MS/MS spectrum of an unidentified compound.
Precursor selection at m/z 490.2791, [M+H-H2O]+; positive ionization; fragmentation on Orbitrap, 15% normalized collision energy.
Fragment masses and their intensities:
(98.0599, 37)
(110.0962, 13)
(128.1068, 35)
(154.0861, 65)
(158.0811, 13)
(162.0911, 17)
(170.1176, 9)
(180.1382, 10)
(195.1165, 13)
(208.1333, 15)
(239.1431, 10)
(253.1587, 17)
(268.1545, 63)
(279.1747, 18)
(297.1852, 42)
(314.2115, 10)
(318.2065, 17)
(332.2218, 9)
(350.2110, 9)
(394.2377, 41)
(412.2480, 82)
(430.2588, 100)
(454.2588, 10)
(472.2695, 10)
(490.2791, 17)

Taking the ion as [M+H-H2O]+, the neutral mass is 490.2791 + 17.0033 = 507.2824 Da.
Neutral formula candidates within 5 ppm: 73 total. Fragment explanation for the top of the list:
C21H42N5O7P +0.4 ppm, 84%
C28H42FNO4S +1.0 ppm, 90%
C20H38FN7O7 +1.4 ppm, 82%
C27H41NO8 -1.6 ppm, 91%
We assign C27H41NO8, which fits the MS/MS peaks best (-1.6 ppm; RDBE = 8).
Fragment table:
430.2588 C25H36NO5+, loss of acetic acid (C2H4O2)
412.2480 C25H34NO4+, loss of C2H6O3
394.2377 C25H32NO3+, loss of C2H8O4
297.1852 C20H25O2+, loss of C7H15NO5
268.1545 C14H22NO4+, loss of C13H18O3
154.0861 C8H12NO2+, loss of C19H28O5
98.0599 C5H8NO+, loss of C22H32O6
All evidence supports C27H41NO8 with the connectivity O=C(C)OC(C)C=CC(=O)NC1CC(C)C(CC=C(C)C=CC2OC(C)(O)CC3(CO3)C2O)OC1C.
Biosynthetic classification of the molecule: Fatty acids; Fatty amides
It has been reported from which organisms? Burkholderia thailandensis
